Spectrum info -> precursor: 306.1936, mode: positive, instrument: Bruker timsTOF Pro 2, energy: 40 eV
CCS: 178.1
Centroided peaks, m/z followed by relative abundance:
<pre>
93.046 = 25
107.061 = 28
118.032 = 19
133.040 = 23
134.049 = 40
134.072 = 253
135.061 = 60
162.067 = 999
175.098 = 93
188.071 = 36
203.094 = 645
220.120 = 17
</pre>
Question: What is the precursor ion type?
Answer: [M+H]+
Question: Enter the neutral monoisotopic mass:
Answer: 305.1852
Question: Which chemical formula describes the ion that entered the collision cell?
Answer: C15H24N5O2+
Question: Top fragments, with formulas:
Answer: 203.094 C10H11N4O+; 175.098 C9H11N4+; 162.067 C8H8N3O+; 134.072 C7H8N3+
Question: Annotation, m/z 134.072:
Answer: C7H8N3+
Question: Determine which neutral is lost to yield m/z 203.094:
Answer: C5H13NO
Question: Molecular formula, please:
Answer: C15H23N5O2
Question: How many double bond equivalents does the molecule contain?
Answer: 7
Question: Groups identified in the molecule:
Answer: amide, alcohol, imidazole, pyrazole
Question: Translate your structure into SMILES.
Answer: Cc1nn(C)c(-n2ccnc2C)c1C(=O)NCC(O)C(C)C
